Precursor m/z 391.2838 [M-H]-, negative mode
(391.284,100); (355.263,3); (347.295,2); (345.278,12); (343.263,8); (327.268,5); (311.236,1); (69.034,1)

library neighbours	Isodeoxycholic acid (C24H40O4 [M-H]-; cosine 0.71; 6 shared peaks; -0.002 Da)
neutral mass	392.2927
formula	C24H40O4
fragments	345.278 C23H37O2-, 343.263 C23H35O2-, 327.268 C23H35O-
rdbe	5
smiles	C(C)(CCC(=O)O)C1CCC2C3CCC4CC(O)CCC4(C)C3CC(O)C12C
name	Deoxycholic acid
instrument	Orbitrap ID-X
collision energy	merged NCE 20/60
